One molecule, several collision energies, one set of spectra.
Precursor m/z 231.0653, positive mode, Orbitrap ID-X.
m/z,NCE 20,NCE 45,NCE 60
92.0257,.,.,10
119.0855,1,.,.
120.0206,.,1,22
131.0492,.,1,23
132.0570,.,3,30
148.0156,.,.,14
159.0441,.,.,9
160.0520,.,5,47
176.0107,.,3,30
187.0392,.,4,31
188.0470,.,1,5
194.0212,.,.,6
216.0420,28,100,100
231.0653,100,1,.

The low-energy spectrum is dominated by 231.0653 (C13H11O4+), the high-energy spectrum by 216.0420 (C12H8O4+).
adduct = [M+H]+
formula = C13H10O4
class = 1-benzopyrans
np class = Polyketides / Chromanes
smiles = COc1c2ccoc2cc2oc(C)cc(=O)c12
name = Visnagin
